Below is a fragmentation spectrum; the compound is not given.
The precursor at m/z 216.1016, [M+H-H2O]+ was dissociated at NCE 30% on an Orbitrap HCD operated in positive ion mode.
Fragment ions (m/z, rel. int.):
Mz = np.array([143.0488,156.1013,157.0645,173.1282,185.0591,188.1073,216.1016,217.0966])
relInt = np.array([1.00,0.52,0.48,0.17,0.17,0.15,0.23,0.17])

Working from [M+H-H2O]+: M = 216.1016 + 17.0033 = 233.1049 Da.
5 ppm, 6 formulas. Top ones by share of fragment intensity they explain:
C13H15NO3 -1.3 ppm, 87%
C8H16ClN5O +2.4 ppm, 62%
C7H16N5O2P +3.1 ppm, 82%
C6H15N7OS -4.3 ppm, 0%
C8H15F4NO2 +4.3 ppm, 0%
m/z 188.1073 cannot arise from C7H16N5O2P, but from C13H15NO3 it is readily C12H14NO+.
Formula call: C13H15NO3 | -1.3 ppm | RDBE 7
Fragment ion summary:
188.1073 C12H14NO+, loss of carbon monoxide (CO)
185.0591 C12H9O2+, loss of methylamine (CH5N)
157.0645 C11H9O+, loss of C2H5NO
143.0488 C10H7O+, loss of C3H7NO
Proposed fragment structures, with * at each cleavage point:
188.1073 *C1CCC(=O)N(C)C1c1ccccc1
The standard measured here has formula C13H15NO3 and structure C(=O)(O)C1CCC(=O)N(C)C1c1ccccc1.
Positional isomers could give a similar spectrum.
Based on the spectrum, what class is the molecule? Organoheterocyclic compounds / Piperidines
